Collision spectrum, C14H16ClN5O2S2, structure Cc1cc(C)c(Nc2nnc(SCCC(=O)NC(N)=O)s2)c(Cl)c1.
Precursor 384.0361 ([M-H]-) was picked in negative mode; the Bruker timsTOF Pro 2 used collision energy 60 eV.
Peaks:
strong (>30%): 179.038
medium (5-30%): 89.948 202.045 [C10H8N3S-]
weak (<5%): 141.045
